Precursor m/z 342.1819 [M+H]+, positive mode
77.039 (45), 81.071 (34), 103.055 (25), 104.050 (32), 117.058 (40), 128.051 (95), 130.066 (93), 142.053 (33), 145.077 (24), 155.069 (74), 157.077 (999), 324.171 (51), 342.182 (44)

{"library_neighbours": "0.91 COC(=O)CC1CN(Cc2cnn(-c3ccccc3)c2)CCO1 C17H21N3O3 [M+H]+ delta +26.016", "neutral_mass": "341.1739", "candidate_formulas": "C19H23N3O3 (+2.0 ppm), C14H23F4N3O2 (+5.8 ppm), C12H28N3O6P (+8.9 ppm); 42 CHNOPSFCl formulas within 10 ppm", "formula": "C19H23N3O3", "fragments": "324.171 C19H22N3O2+; 157.077 C10H9N2+; 128.051 C9H6N+; 81.071 C6H9+; 77.039 C6H5+", "smiles": "CN(Cc1cnn(-c2ccccc2)c1)C(=O)C1CCCC(C(=O)O)C1", "instrument": "Bruker timsTOF Pro 2", "collision_energy": "stepped 20/40/60 eV", "ccs": "184.7"}
